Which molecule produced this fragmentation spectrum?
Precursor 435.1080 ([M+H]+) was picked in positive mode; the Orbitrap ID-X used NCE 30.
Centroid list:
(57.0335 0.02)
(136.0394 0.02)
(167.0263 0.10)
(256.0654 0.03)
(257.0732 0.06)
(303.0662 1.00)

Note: [M+H]+ assumed; M = 435.1080 - 1.0073 = 434.1007 Da.
Tolerance 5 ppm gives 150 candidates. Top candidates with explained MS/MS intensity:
C17H18N6O6S -0.3 ppm, 100%
C19H15N8O3P +0.6 ppm, 100%
C15H12F2N10O4 -0.9 ppm, 100%
C15H20FN4O8P +1.0 ppm, 100%
C14H20Cl2F4N6O -1.0 ppm, 100%
Tie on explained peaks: C17H18N6O6S vs C19H15N8O3P. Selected C17H18N6O6S at -0.3 ppm, RDBE 12.
Given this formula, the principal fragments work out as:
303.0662 C12H11N6O2S+, loss of an anhydropentose (C5H8O4)
256.0654 C12H10N5S+, loss of C5H9NO6
Substructures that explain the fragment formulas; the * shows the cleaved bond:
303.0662 *n1cnc2c(SCc3ccc([N+](=O)[O-])cc3)nc(N)nc21
256.0654 *c1ccc(CSc2nc(N)nc3c2ncn3*)cc1
Final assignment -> NBTGR, C17H18N6O6S, Nc1nc(SCc2ccc([N+](=O)[O-])cc2)c2ncn(C3OC(CO)C(O)C3O)c2n1
